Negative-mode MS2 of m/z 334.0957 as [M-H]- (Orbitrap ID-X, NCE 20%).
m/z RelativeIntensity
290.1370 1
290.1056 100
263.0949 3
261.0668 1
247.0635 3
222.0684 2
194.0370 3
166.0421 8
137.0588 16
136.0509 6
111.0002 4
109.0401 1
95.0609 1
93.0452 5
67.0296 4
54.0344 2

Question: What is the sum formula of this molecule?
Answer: C16H18ClN3O3
Question: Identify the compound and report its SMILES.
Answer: CCC(NC(=O)C(C)n1cccn1)(C(=O)O)c1ccc(Cl)cc1
